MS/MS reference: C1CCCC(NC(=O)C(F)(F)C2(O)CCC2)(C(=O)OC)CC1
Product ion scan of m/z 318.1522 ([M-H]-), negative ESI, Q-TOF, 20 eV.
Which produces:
+++ (over 30%): 152.0879 / 172.0940 [C9H12F2N-] / 216.0837 [C10H12F2NO2-] / 318.1520 [C15H22F2NO4-]. ++ (5 to 30%): 121.0471 [C5H7F2O-] / 222.1297 [C13H17FNO-]. + (up to 5%): 93.0149 / 286.1247 [C14H18F2NO3-].
